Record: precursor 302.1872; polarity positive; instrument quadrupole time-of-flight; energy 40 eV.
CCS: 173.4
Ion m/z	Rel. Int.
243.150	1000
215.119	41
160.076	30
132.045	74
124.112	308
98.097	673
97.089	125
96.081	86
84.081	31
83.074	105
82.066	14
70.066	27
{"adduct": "[M+H]+", "formula": "C17H23N3O2", "smiles": "C1(CC(N)=O)CCCCN1CCCOc1cccc(C#N)c1"}
